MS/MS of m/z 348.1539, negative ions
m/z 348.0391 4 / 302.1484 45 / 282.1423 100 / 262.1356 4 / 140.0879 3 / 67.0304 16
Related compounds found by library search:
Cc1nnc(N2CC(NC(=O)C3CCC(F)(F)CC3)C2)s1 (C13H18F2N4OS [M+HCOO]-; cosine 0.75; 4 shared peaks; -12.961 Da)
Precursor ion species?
[M+HCOO]-
Which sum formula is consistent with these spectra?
C14H20F3N3O
Proposed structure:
O=C(CCn1cccn1)NC1CCCCC1CC(F)(F)F
Q: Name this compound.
3-(1H-pyrazol-1-yl)-N-[(1S,2S)-2-(2,2,2-trifluoroethyl)cyclohexyl]propanamide
Instrument:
Bruker timsTOF Pro 2
CE:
stepped 20/40/60 eV
Collision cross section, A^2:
176.3
